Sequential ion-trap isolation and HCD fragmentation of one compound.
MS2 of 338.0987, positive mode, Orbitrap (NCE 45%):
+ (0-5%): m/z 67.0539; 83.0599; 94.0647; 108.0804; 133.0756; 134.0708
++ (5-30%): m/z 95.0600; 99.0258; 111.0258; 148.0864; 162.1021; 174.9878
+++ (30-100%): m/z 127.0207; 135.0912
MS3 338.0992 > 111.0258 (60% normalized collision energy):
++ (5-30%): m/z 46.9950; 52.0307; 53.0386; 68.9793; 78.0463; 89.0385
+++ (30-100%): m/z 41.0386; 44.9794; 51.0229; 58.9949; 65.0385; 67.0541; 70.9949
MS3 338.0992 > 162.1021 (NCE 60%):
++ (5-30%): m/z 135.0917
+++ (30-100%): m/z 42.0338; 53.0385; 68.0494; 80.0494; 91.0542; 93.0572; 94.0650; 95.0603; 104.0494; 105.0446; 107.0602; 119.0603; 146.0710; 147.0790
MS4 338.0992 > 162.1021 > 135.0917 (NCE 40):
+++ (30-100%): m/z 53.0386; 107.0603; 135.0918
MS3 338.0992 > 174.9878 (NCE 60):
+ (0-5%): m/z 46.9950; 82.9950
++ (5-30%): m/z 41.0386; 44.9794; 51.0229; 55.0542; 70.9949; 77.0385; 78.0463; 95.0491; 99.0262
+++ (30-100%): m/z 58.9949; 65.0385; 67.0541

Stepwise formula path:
C15H20N3O2S2+ -(C9H13N3O2S)-> C6H7S+
C15H20N3O2S2+ -(C6H8O2S2)-> C9H12N3+ -(CHN)-> C8H11N2+
C15H20N3O2S2+ -(C9H13N3)-> C6H7O2S2+
Anyone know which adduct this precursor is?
[M+H]+
Give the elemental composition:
C15H19N3O2S2
Which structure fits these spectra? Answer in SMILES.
Cc1cc(C)c(S(=O)(=O)N2CCC=C(c3cnn(C)c3)C2)s1
